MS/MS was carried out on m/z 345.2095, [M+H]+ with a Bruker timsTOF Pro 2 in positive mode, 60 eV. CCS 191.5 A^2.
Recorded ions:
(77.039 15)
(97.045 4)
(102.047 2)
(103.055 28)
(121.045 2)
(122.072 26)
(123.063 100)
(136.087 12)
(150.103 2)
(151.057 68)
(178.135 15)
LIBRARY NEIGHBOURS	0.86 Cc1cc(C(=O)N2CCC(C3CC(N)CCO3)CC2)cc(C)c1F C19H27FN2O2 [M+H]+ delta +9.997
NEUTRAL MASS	344.2012
FORMULA	C19H25FN4O
PRECURSOR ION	C19H26FN4O+
RDBE	9
SMILES	c1(C)cc(C(=O)NCCCc2nnc3n2CCCCC3)cc(C)c1F
NAME	4-fluoro-3,5-dimethyl-N-(3-{5H,6H,7H,8H,9H-[1,2,4]triazolo[4,3-a]azepin-3-yl}propyl)benzamide
